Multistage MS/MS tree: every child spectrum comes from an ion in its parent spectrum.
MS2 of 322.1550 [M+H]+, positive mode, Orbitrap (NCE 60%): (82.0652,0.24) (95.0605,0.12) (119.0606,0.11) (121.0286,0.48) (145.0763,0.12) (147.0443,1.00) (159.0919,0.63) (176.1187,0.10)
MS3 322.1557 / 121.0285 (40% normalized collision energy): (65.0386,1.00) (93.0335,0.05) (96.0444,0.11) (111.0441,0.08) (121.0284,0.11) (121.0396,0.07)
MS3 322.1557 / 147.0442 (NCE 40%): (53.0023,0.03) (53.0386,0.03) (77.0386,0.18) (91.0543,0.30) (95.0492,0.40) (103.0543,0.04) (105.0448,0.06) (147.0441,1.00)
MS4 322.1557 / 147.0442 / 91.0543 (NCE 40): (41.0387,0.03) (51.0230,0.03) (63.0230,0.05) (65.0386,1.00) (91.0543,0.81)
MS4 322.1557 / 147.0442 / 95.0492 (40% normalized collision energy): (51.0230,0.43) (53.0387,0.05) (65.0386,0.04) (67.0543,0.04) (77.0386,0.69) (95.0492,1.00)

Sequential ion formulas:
C19H20N3O2+, minus C12H15N3 gives C7H5O2+
C19H20N3O2+, minus C10H13N3 gives C9H7O2+, minus C2O2 gives C7H7+
C19H20N3O2+, minus C10H13N3 gives C9H7O2+, minus C3O gives C6H7O+
1. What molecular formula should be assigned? C19H19N3O2
2. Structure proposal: O=C(C=CN1CC2CC1CN2c1ccccn1)c1ccccc1O
3. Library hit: 1-(2-hydroxyphenyl)-3-[5-(pyridin-2-yl)-2,5-diazabicyclo[2.2.1]heptan-2-yl]prop-2-en-1-one
